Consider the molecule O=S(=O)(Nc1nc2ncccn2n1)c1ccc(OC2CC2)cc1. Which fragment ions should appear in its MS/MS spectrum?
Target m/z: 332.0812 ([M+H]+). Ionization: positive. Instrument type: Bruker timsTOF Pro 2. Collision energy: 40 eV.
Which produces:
Product m/z: 77.039; 79.055; 91.055; 95.048; 103.055; 105.071; 133.066; 134.047; 135.055; 161.072; 176.094; 197.026; 197.071; 198.009; 209.070; 224.056; 225.065; 226.072; 266.105; 332.081
Abund: 0.086; 0.142; 0.044; 0.039; 0.110; 0.101; 0.087; 0.097; 1.000; 0.051; 0.022; 0.039; 0.036; 0.130; 0.295; 0.056; 0.116; 0.029; 0.061; 0.028
ann: C6H5+; C6H7+; C7H7+; C6H7O+; C8H7+; C8H9+; C9H9O+; C5H4N5+; -; -; -; C9H9O3S+; -; C5H4N5O2S+; -; -; -; -; -; C14H14N5O3S+
